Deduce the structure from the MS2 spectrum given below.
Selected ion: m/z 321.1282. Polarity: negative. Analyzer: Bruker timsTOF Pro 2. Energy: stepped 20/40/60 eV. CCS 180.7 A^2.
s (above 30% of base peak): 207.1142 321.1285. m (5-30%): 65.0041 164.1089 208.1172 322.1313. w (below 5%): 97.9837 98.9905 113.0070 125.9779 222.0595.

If [M-H]- is correct, the neutral compound is 321.1282 + 1.0073 = 322.1355 Da.
Elemental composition C16H22N2O3S (+1.1 ppm, RDBE 7), picked from 45 formulas within 10 ppm.
Interpretation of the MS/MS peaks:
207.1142 C11H15N2O2-, loss of C5H6OS
164.1089 C10H14NO-, loss of C6H7NO2S
113.0070 C5H5OS-, loss of C11H16N2O2
65.0041 C4HO-, loss of C12H20N2O2S
Structural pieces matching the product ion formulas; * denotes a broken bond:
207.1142 *C(=O)NC1(C(=O)NCC=C)CCCCC1
164.1089 *C1(C(=O)NCC=C)CCCCC1
113.0070 *c1ccc(SC)o1
65.0041 *c1ccc(*)o1
Hence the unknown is C=CCNC(=O)C1(NC(=O)c2ccc(SC)o2)CCCCC1, corresponding to C16H22N2O3S.
